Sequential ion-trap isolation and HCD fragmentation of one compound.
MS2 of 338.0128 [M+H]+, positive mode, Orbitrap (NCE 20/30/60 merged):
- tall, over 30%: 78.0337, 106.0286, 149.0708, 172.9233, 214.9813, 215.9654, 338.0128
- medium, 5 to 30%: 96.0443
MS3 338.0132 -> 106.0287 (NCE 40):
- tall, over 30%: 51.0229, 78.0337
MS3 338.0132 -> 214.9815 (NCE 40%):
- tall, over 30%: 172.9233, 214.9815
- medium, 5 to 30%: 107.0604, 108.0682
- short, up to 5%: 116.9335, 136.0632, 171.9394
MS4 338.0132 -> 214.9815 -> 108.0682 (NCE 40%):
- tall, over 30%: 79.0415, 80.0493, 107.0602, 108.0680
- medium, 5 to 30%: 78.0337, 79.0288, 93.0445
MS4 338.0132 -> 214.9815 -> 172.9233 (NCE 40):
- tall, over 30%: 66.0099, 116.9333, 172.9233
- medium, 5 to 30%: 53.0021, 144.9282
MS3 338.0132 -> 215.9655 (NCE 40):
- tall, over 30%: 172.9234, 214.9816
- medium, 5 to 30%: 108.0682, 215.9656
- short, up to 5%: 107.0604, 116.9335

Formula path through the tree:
C13H13BrN3O3+ -(C7H9BrN2O2)-> C6H4NO+
C13H13BrN3O3+ -(C6H5NO2)-> C7H8BrN2O+ -(CBrO)-> C6H8N2+
C13H13BrN3O3+ -(C6H6N2O)-> C7H7BrNO2+
Formula: C13H12BrN3O3
Which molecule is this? N-(2-{[(5-bromofuran-2-yl)carbonyl]amino}ethyl)pyridine-3-carboxamide
2D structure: O=C(NCCNC(=O)c1ccc(Br)o1)c1cccnc1
